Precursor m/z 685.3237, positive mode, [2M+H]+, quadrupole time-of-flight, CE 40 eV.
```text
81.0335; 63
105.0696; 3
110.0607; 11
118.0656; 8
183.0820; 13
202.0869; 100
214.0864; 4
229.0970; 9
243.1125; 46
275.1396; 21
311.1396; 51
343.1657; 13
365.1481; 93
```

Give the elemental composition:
C19H22N2O4
Which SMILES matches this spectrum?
COCc1ccccc1CNC(=O)C1CC(=O)N(Cc2ccco2)C1
